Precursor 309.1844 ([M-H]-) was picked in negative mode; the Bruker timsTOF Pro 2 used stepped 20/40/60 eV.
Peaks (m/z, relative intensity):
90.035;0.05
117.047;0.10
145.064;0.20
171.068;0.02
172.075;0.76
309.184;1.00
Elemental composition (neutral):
C17H22N6
Q: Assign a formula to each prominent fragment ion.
172.075 C9H8N4-; 145.064 C8H7N3-; 117.047 C7H5N2-; 90.035 C6H4N-
Structure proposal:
Cc1nc(-c2cccc(NCc3cn(C)nc3C(C)C)c2)n[nH]1
